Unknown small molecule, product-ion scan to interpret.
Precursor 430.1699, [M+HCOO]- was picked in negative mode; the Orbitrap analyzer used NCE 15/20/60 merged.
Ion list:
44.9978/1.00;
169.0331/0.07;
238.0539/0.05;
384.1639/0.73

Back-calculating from [M+HCOO]-, 430.1699 - 44.9982 yields a neutral mass of 385.1717 Da.
Candidate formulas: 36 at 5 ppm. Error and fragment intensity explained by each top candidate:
C15H27N7OS2 -0.4 ppm, 100%
C22H27NO3S +1.4 ppm, 100%
C14H23N7O6 +1.9 ppm, 100%
C23H20FN5 +3.7 ppm, 100%
The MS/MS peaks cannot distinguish C22H27NO3S from C14H23N7O6. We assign C22H27NO3S (+1.4 ppm error, RDBE 10).
Main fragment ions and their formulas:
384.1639 C22H26NO3S-, loss of formic acid from the adduct (CH2O2)
238.0539 C11H12NO3S-, loss of C12H16O2
169.0331 C8H9O2S-, loss of C15H19NO3
These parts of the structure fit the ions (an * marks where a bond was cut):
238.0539 *C(=O)NC(C)c1ccc(S(=O)(=O)CC)cc1
169.0331 *c1ccc(S(=O)(=O)CC)cc1
These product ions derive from CC(NC(=O)C1(c2cccc(C)c2)CCC1)c1ccc(S(=O)(=O)CC)cc1, molecular formula C22H27NO3S.
